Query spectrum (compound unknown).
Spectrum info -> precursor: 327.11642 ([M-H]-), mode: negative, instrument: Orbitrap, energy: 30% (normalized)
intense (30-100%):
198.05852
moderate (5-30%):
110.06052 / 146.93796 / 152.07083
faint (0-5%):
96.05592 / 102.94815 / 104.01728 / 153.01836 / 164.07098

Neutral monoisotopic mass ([M-H]-): 327.11642 + 1.0073 = 328.1237 Da
Taking C18H20N2O2S from the 32 candidates at 5 ppm (-2.6 ppm error, RDBE 10).
Main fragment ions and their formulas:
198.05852 C9H12NO2S-, loss of C9H7N
164.07098 C9H10NO2-, loss of C9H9NS
152.07083 C8H10NO2-, loss of C10H9NS
110.06052 C6H8NO-, loss of C12H11NOS
Substructure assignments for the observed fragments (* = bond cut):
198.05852 *SCCC(=O)NCc1ccc(C)o1
164.07098 *CCC(=O)NCc1ccc(C)o1
152.07083 *CC(=O)NCc1ccc(C)o1
110.06052 *NCc1ccc(C)o1
Identified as Cc1ccc(CNC(=O)CCSCc2c[nH]c3ccccc23)o1 (molecular formula C18H20N2O2S).
